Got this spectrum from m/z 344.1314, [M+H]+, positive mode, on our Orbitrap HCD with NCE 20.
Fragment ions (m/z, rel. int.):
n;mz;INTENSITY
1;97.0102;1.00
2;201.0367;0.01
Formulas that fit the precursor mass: C19H21NO3S (-0.3 ppm), C12H21N7OS2 (-2.3 ppm), C12H15F6N5 (+2.8 ppm), C16H19F2NO5 (+2.9 ppm), C14H21F4NO2S (+3.5 ppm); 29 CHNOPSFCl formulas within 5 ppm. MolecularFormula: C19H21NO3S. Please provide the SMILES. C(NCc1ccco1)c1ccc(OCc2cccs2)c(OCC)c1.
